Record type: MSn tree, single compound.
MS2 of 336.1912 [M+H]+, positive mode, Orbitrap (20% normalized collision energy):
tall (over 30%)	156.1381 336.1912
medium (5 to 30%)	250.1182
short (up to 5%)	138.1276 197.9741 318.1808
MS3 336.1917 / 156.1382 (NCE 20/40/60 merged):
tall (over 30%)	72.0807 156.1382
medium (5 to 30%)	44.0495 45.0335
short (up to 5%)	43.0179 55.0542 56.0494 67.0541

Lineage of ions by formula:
C17H26N3O4+, minus C8H8N2O3 gives C9H18NO+
Elemental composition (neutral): C17H25N3O4
Predicted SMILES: Cc1c(NC(=O)C(C)N2CCCC(C(C)O)C2)cccc1[N+](=O)[O-]
